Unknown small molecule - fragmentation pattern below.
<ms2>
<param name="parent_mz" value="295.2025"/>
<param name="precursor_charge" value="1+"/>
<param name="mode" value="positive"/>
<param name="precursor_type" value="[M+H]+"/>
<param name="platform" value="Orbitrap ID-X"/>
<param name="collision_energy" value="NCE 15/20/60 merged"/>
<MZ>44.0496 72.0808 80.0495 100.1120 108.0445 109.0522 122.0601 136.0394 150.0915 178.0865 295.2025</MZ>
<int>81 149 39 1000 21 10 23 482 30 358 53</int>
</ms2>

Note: [M+H]+ assumed; M = 295.2025 - 1.0073 = 294.1952 Da.
There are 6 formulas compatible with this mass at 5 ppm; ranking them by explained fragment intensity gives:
C16H26N2O3 +3.0 ppm, 100%
C9H26N8OS +0.7 ppm, 56%
C13H27FN2O4 -0.9 ppm, 56%
Formula C16H26N2O3 matches the most product ion signal (+3.0 ppm, 5 rings plus double bonds).
Can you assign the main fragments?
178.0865 C10H12NO2+, loss of C6H15NO
136.0394 C7H6NO2+, loss of C9H21NO
100.1120 C6H14N+, loss of C10H13NO3
72.0808 C4H10N+, loss of C12H17NO3
44.0496 C2H6N+, loss of C14H21NO3
Chemical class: Benzenoids > Benzene and substituted derivatives > Benzoic acids and derivatives
Identified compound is Propoxycaine; C16H26N2O3; C(=O)(OCCN(CC)CC)c1ccc(N)cc1OCCC
